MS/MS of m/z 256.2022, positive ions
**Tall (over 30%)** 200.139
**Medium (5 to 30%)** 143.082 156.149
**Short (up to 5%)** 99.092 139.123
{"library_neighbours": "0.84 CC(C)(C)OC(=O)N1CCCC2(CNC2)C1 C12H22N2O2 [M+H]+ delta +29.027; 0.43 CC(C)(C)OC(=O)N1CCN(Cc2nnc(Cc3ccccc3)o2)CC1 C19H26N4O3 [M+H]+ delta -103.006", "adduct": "[M+H]+", "neutral_mass": "255.1947", "candidate_formulas": "C13H25N3O2 (+1.0 ppm)", "formula": "C13H25N3O2", "fragments": "200.139 C9H18N3O2+, 156.149 C8H18N3+, 143.082 C6H11N2O2+", "neutral_losses": "C4H8 (butene) to 200.139, C5H8O2 (a Boc group, as isobutene + CO2) to 156.149", "smiles": "CC(C)(C)OC(=O)N1CCN(CC2CNC2)CC1", "instrument": "Orbitrap ID-X", "collision_energy": "NCE 30%"}
